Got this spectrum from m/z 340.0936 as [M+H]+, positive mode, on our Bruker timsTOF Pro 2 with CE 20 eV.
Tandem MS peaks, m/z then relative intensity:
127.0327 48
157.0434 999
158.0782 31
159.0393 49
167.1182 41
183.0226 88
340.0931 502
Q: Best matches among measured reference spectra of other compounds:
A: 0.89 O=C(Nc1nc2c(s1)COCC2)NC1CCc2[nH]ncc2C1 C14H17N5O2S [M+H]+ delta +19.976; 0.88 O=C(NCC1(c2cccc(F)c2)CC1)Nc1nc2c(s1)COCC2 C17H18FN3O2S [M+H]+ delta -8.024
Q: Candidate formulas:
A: C15H15F2N3O2S (+3.0 ppm), C10H15F6N3OS (+6.8 ppm), C9H16Cl2FN9 (-7.8 ppm), C10H20ClF2NO7 (-9.8 ppm); 87 CHNOPSFCl formulas within 10 ppm
Q: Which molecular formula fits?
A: C15H15F2N3O2S
Q: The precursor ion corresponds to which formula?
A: C15H16F2N3O2S+
Q: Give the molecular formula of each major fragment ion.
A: 158.0782 C8H10F2N+, 157.0434 C6H9N2OS+, 127.0327 C5H7N2S+
Q: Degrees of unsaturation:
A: 9
Q: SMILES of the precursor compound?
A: c1cc(F)cc(CCNC(=O)Nc2nc3c(s2)COCC3)c1F
Q: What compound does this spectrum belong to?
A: 1-[2-(2,5-difluorophenyl)ethyl]-3-{4H,6H,7H-pyrano[4,3-d][1,3]thiazol-2-yl}urea
